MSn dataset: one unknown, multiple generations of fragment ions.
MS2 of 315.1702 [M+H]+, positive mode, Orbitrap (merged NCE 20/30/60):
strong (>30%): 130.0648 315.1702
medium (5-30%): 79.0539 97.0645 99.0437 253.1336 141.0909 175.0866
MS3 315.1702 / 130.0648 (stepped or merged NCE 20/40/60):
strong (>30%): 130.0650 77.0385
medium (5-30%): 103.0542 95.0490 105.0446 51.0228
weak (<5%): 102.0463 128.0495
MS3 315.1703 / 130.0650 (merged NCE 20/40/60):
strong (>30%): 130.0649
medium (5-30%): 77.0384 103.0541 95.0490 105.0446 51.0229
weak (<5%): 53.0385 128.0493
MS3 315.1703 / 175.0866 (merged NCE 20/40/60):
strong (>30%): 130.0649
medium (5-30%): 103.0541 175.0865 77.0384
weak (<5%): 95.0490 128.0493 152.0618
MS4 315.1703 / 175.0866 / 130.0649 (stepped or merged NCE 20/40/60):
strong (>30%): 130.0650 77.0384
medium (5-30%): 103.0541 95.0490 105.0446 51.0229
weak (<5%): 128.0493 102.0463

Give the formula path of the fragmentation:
C18H23N2O3+, minus C9H15NO3 gives C9H8N+
C18H23N2O3+, minus C9H15NO3 gives C9H8N+
C18H23N2O3+, minus C8H12O2 gives C10H11N2O+, minus CH3NO gives C9H8N+
1. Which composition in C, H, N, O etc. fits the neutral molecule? C18H22N2O3
2. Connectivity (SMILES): C(=O)(Cn1ccc2ccccc21)NC1CCC2OCCOC2C1
